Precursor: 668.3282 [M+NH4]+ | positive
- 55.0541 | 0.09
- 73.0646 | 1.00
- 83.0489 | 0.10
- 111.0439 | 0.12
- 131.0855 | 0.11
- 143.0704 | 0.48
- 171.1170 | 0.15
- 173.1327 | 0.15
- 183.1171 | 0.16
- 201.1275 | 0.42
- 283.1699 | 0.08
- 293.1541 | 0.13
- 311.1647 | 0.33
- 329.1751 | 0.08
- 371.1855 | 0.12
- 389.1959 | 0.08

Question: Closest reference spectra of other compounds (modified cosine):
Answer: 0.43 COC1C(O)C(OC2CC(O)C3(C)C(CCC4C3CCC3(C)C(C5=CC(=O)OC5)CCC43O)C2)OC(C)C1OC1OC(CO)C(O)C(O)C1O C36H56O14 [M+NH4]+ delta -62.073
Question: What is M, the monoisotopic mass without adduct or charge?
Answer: 650.2938
Question: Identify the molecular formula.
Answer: C33H46O13
Question: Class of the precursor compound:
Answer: Pentacarboxylic acids and derivatives
Question: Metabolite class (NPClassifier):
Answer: Terpenoids / Diterpenoids
Question: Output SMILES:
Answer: CCC(C)(OC(C)=O)C(=O)OC1C(OC(C)=O)CC2C(C)(C3CC4C=COC4O3)C(C)CC(OC(C)=O)C2(COC(C)=O)C12CO2
Question: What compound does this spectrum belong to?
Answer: Clerodendrin b acetate
Question: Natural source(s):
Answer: Volkameria inermis
Question: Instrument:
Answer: Orbitrap ID-X
Question: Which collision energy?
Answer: NCE 20/30/60 merged
